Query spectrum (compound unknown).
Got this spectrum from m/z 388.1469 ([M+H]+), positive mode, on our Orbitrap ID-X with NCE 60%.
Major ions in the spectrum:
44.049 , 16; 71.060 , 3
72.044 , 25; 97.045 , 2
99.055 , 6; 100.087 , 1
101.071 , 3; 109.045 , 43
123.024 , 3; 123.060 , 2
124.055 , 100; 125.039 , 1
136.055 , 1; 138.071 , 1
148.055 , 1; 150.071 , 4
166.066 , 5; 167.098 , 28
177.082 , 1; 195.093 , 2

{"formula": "C20H19F2N3O3", "smiles": "N1CCN(C(=O)CNC(=O)Cc2cccc(F)c2)C(c2ccccc2F)C1=O", "name": "2-(3-fluorophenyl)-N-{2-[2-(2-fluorophenyl)-3-oxopiperazin-1-yl]-2-oxoethyl}acetamide"}
